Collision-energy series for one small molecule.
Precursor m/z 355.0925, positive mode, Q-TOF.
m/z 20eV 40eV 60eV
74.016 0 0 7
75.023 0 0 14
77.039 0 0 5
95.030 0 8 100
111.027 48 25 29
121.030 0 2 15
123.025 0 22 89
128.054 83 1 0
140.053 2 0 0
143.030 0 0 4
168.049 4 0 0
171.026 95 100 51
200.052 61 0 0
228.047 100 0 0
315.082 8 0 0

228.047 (C10H8F2NO3+) is most intense at low collision energy but is overtaken by 95.030 (C6H4F+) at high collision energy.
Adduct	[M+H]+
Fragments	228.047 C10H8F2NO3+, 200.052 C9H8F2NO2+, 95.030 C6H4F+, 75.023 C6H3+
Formula	C16H16F2N2O3S
Smiles	O=C(CNC(=O)c1ccccc1OC(F)F)NCCc1cccs1
Name	2-{[2-(difluoromethoxy)phenyl]formamido}-N-[2-(thiophen-2-yl)ethyl]acetamide
